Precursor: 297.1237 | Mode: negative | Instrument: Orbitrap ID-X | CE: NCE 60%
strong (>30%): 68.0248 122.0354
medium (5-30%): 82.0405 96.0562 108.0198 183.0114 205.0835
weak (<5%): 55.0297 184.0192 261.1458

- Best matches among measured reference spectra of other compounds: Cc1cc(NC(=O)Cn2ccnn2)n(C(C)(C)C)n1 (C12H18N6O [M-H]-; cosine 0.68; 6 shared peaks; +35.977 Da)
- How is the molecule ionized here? [M+Cl]-
- Formulas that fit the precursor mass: C12H18N6O (+0.3 ppm), C14H21F3O (-0.6 ppm), C12H26N2S2 (+2.1 ppm), C17H20F2 (+3.8 ppm); 5 CHNOPSFCl formulas within 5 ppm
- From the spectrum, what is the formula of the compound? C12H18N6O
- Output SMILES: Cc1cc(NC(=O)Cn2cncn2)n(C(C)(C)C)n1
